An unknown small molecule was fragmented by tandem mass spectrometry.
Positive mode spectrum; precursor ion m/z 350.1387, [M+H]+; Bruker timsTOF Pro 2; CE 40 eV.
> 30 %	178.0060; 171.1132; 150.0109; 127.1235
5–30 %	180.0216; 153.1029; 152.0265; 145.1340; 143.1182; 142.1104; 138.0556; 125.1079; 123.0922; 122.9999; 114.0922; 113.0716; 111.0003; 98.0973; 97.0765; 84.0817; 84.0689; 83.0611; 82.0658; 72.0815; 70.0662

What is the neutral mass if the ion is [M+H]+? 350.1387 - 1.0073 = 349.1314 Da.
Of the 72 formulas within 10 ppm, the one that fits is C16H20ClN5O2 (+2.5 ppm, RDBE 9).
Working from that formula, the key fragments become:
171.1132 C8H15N2O2+, loss of C8H6ClN3
153.1029 C8H13N2O+, loss of C8H8ClN3O
145.1340 C7H17N2O+, loss of C9H4ClN3O
127.1235 C7H15N2+, loss of C9H6ClN3O2
113.0716 C5H9N2O+, loss of C11H12ClN3O
98.0973 C6H12N+, loss of C10H9ClN4O2
97.0765 C5H9N2+, loss of C11H12ClN3O2
84.0817 C5H10N+, loss of C11H11ClN4O2
84.0689 C4H8N2+, loss of C12H13ClN3O2
Thus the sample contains 1-{4-[1-(2-chlorophenyl)-1H-1,2,3-triazole-5-carbonyl]piperazin-1-yl}propan-2-ol (C16H20ClN5O2), drawn as CC(O)CN1CCN(C(=O)c2cnnn2-c2ccccc2Cl)CC1.
